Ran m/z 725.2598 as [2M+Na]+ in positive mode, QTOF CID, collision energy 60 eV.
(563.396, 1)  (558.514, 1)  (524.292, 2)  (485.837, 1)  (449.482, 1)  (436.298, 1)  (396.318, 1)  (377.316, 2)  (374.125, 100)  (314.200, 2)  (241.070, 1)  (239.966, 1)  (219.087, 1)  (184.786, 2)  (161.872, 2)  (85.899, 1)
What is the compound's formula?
C17H22ClN3O3
Exam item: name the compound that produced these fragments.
3-chloro-5-methoxy-N-[1-(1-methyl-1H-pyrazol-4-yl)ethyl]-4-propoxybenzamide
Structure, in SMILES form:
CCCOc1c(Cl)cc(C(=O)NC(C)c2cnn(C)c2)cc1OC
